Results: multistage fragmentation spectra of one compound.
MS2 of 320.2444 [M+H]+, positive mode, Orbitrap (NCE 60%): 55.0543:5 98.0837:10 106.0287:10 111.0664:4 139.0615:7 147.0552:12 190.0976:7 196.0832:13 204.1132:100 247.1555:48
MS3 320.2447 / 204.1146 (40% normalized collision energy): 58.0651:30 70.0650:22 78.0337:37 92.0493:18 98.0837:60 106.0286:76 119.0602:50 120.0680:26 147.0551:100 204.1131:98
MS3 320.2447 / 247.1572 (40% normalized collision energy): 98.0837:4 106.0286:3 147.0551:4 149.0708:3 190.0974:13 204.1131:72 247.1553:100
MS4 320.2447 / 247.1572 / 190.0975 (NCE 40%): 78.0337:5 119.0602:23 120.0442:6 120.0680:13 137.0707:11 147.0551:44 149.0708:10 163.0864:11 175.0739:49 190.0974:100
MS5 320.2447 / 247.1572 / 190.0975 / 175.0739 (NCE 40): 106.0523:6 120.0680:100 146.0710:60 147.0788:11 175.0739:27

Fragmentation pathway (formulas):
C17H30N5O+, minus C6H16N2 gives C11H14N3O+
C17H30N5O+, minus C4H11N gives C13H19N4O+, minus C3H7N gives C10H12N3O+, minus CH3 gives C9H9N3O+
formula: C17H29N5O
smiles: c1(C(=O)NCCN(CC)CC)ccc(N2CCN(C)CC2)nc1
